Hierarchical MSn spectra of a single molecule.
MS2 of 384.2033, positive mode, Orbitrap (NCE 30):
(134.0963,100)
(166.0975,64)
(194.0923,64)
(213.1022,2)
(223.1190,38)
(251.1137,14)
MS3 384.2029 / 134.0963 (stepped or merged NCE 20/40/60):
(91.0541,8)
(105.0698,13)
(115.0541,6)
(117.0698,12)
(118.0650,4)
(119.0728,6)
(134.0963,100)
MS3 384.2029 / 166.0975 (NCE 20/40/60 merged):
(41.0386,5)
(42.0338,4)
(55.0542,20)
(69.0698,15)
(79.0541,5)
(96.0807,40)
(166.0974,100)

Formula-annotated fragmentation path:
C20H26N5O3+, minus C11H14N4O3 gives C9H12N+
C20H26N5O3+, minus C12H14N2O2 gives C8H12N3O+
1. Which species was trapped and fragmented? [M+H]+
2. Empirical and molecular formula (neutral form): C20H25N5O3
3. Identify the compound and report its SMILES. O=C(Cn1nc2n(c1=O)CCCCC2)NCC(=O)N1CCc2ccccc2C1
